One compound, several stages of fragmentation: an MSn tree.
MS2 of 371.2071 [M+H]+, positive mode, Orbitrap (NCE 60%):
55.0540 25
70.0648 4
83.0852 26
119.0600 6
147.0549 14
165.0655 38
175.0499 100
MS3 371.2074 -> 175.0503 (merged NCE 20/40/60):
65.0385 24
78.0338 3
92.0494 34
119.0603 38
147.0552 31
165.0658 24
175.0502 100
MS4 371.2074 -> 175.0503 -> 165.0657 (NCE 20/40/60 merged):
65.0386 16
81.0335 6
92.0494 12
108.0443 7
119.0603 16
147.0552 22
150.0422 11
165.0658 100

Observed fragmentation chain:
C20H27N4O3+ -(C11H20N2O)-> C9H7N2O2+
1. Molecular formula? C20H26N4O3
2. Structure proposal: Cn1c(=O)[nH]c2ccc(C(=O)NC3CCN(C(=O)C4CCCCC4)C3)cc21
